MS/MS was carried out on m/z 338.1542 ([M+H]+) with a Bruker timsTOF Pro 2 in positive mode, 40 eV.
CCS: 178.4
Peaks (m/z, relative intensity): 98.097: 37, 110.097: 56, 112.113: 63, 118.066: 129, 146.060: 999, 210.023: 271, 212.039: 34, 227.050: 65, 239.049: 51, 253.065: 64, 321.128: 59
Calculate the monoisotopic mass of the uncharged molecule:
337.1460
Formula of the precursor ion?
C16H24N3O3S+
Major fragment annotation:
210.023 C9H8NO3S+, 146.060 C9H8NO+, 118.066 C8H8N+
Formula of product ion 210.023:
C9H8NO3S+
If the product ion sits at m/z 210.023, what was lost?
C7H16N2
Composition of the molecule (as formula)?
C16H23N3O3S
Note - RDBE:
7
Groups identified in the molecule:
lactam; primary amine; sulfonamide; benzene ring; piperidine
Give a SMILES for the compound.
c12ccc(S(=O)(=O)N3CCCC(C)C3CN)cc1C(=O)NCC2
Give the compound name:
7-{[2-(aminomethyl)-3-methylpiperidin-1-yl]sulfonyl}-1,2,3,4-tetrahydroisoquinolin-1-one
